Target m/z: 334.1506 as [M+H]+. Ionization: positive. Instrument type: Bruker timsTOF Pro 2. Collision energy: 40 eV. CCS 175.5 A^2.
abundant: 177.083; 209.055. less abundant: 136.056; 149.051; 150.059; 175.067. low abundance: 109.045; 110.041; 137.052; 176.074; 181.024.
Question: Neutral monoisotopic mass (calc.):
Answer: 333.1423
Question: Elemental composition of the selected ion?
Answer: C16H21FN5S+
Question: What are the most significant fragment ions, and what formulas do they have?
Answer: 209.055 C10H10FN2S+; 177.083 C10H10FN2+; 175.067 C10H8FN2+; 150.059 C8H7FN2+; 149.051 C8H6FN2+
Question: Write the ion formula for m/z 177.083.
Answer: C10H10FN2+
Question: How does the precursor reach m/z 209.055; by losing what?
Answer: C6H11N3
Question: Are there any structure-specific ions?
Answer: 109.045 = fluorobenzyl
Question: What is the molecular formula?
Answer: C16H20FN5S
Question: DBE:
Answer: 9
Question: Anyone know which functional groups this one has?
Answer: thioether, benzene ring, imidazole, aryl fluoride
Question: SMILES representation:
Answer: c1(CSc2nncn2C(C)(C)C)nc2c(F)cccc2n1CC
Question: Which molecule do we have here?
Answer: 2-{[(4-tert-butyl-4H-1,2,4-triazol-3-yl)sulfanyl]methyl}-1-ethyl-4-fluoro-1H-1,3-benzodiazole
